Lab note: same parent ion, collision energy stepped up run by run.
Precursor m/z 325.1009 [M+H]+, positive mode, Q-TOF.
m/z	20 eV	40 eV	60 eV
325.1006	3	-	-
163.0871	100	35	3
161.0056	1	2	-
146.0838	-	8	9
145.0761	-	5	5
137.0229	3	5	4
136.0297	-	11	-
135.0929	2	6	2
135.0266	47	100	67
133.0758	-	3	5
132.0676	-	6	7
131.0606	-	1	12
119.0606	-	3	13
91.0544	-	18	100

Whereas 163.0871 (C9H11N2O+) is the most intense fragment under gentle conditions, 91.0544 (C7H7+) prevails under harsh ones.
Formula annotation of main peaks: 163.0871 C9H11N2O+; 135.0266 C8H7S+; 131.0606 C8H7N2+; 119.0606 C7H7N2+; 91.0544 C7H7+
Molecular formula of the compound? C18H16N2O2S
Structure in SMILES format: CN1C(=O)CN(C(=O)C2CSc3ccccc32)c2ccccc21
